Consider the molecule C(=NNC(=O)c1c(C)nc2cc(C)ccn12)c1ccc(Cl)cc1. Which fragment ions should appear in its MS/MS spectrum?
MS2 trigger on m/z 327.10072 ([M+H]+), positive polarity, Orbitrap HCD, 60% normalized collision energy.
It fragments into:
mass	Abundance	annotation
147.09131	100	C9H11N2+
110.05962	58
146.08351	32	C9H10N2+
172.08664	24	C10H10N3+
93.05693	20
133.07562	20	C8H9N2+
188.08159	20	C10H10N3O+
145.07565	17	C9H9N2+
121.06433	7
160.08667	6	C9H10N3+
162.07854	6
189.08926	5
